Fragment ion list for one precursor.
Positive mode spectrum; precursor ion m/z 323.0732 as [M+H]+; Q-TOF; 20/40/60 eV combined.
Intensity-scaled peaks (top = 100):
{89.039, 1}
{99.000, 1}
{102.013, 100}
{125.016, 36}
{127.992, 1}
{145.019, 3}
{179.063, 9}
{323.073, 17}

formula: C14H15ClN4OS
rdbe: 9
groups: urea; benzene ring; aryl chloride
smiles: O=C(Nc1nncs1)NC(c1ccc(Cl)cc1)C1CCC1
